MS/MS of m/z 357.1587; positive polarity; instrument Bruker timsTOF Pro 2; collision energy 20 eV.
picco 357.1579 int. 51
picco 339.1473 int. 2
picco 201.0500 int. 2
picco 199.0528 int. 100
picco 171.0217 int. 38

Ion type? [M+H]+. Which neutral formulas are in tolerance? C17H25ClN2O4 (+3.2 ppm), C17H25ClF4O (-4.4 ppm), C11H24N4O9 (-8.2 ppm); 66 CHNOPSFCl formulas within 10 ppm. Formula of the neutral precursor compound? C17H25ClN2O4. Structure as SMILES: CCOc1c(Cl)cc(CN2CCCC(O)(CC(N)=O)C2)cc1OC.
